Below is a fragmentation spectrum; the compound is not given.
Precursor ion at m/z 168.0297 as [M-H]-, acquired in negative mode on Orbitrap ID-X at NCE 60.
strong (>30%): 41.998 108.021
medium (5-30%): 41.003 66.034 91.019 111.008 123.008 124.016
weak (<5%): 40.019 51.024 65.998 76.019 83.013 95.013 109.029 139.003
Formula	C7H7NO4
Name	Didox
Smiles	O=C(NO)c1ccc(O)c(O)c1
